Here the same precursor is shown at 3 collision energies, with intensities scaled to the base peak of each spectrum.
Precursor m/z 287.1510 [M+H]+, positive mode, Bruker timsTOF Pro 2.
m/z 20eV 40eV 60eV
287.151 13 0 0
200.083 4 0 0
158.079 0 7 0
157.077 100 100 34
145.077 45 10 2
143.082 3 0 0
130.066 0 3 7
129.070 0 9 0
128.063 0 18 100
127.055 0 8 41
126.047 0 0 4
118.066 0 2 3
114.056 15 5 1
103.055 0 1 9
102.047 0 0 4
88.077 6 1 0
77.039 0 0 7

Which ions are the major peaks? 157.077 C10H9N2+; 145.077 C9H9N2+; 114.056 C5H8NO2+
Molecular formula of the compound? C15H18N4O2
Proposed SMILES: O=C(NCc1ccc(-c2ccn[nH]2)cc1)N1CCOCC1
